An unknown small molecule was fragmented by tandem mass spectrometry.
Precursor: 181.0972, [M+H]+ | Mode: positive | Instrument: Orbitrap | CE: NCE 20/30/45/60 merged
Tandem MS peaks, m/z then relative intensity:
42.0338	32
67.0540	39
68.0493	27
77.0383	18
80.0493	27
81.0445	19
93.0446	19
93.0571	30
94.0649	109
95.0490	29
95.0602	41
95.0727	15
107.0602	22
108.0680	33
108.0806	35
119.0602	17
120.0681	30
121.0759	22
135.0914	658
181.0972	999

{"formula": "C9H12N2O2", "rdbe": "5", "groups": "carboxylic acid, pyrazole", "smiles": "Cn1cc2c(n1)CCCC2C(=O)O"}
